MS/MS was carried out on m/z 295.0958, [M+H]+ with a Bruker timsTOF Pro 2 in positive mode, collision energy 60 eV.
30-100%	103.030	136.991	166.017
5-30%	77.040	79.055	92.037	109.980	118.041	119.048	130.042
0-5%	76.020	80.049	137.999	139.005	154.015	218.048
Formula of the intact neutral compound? C13H15ClN4O2. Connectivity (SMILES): N#Cc1cnc(N2CCC(C(O)C(N)=O)CC2)c(Cl)c1.
